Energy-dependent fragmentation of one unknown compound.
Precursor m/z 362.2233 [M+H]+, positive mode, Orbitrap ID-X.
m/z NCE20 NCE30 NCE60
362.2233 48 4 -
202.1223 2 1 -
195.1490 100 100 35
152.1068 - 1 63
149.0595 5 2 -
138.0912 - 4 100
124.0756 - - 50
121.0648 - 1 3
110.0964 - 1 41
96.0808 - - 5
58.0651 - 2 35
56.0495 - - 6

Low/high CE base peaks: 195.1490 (C11H19N2O+) / 138.0912 (C8H12NO+).
{"fragments": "195.1490 C11H19N2O+; 152.1068 C9H14NO+; 138.0912 C8H12NO+; 124.0756 C7H10NO+; 110.0964 C7H12N+; 58.0651 C3H8N+", "formula": "C20H28FN3O2", "smiles": "CC(C(=O)N(C)Cc1cccc(F)c1)N1CCC(N2CCCC2=O)CC1"}
